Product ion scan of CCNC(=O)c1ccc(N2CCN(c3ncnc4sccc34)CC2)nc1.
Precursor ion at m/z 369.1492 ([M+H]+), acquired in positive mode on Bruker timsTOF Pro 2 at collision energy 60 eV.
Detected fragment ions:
strong (>30%): 135.0016 [C6H3N2S+] 151.0325 178.0440 [C8H8N3S+] 204.0597 [C10H10N3S+]
medium (5-30%): 78.0344 [C5H4N+] 119.0611 [C7H7N2+] 145.0761 [C9H9N2+] 147.0556 [C8H7N2O+] 149.0714 [C8H9N2O+] 175.0868 [C10H11N2O+] 190.0982 [C10H12N3O+] 218.1290 [C12H16N3O+]
CCS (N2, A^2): 174.3
